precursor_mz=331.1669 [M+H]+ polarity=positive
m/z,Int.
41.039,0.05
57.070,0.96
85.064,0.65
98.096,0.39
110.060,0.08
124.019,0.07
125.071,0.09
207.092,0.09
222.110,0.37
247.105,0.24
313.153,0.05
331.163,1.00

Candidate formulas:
C21H21F3 (+0.3 ppm), C19H18N6 (+1.0 ppm), C8H21ClF2N10 (-3.3 ppm); 26 CHNOPSFCl formulas within 5 ppm
Empirical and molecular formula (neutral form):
C19H18N6
Fragment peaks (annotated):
124.019 C9H2N+; 57.070 C4H9+; 41.039 C3H5+
Detected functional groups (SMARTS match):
pyridine; piperidine; pyrazole
Tentative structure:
c1cnc2nc(C3CCN(c4nccn5nccc45)CC3)ccc2c1
MS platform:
Orbitrap ID-X
Which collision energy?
NCE 20/30/60 merged
